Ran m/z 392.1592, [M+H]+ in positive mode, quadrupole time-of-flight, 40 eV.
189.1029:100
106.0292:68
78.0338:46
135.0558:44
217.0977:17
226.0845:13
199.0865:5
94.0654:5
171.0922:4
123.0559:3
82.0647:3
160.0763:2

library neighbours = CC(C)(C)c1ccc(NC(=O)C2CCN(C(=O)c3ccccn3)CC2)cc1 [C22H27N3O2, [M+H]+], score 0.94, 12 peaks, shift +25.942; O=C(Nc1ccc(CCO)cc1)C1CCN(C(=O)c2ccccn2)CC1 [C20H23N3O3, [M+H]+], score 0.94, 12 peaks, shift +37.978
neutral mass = 391.1508
formula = C20H20F3N3O2
precursor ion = C20H21F3N3O2+
fragments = 226.0845 C12H11F3N+; 217.0977 C12H13N2O2+; 135.0558 C7H7N2O+; 106.0292 C6H4NO+; 78.0338 C5H4N+
groups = amide; benzene ring; pyridine; piperidine; trifluoromethyl
smiles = c1cc(CC(F)(F)F)ccc1NC(=O)C1CCN(C(=O)c2ccccn2)CC1
